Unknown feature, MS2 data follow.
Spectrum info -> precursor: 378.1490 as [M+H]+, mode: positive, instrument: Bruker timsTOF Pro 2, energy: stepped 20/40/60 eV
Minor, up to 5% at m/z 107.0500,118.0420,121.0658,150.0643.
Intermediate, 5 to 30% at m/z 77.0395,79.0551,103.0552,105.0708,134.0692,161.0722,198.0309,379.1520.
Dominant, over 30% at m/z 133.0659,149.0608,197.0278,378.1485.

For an [M+H]+ ion, the uncharged species has mass 378.1490 - 1.0073 = 377.1417 Da.
Taking C18H23N3O4S from the 99 candidates at 10 ppm (+2.1 ppm error, RDBE 9).
Which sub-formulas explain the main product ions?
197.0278 C9H9O3S+, loss of C9H15N3O
161.0722 C9H9N2O+, loss of C9H15NO3S
133.0659 C9H9O+, loss of C9H15N3O3S
105.0708 C8H9+, loss of C10H15N3O4S
103.0552 C8H7+, loss of C10H17N3O4S
79.0551 C6H7+, loss of C12H17N3O4S
77.0395 C6H5+, loss of C12H19N3O4S; phenyl
Pieces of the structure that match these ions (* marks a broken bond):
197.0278 *S(=O)(=O)c1ccc2c(c1)CC(C)O2
133.0659 *c1ccc2c(c1)CC(C)O2
Identification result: N-[5-(cyclohexylmethyl)-1,3,4-oxadiazol-2-yl]-2-methyl-2,3-dihydro-1-benzofuran-5-sulfonamide (C18H23N3O4S) with SMILES CC1Cc2cc(S(=O)(=O)Nc3nnc(CC4CCCCC4)o3)ccc2O1.
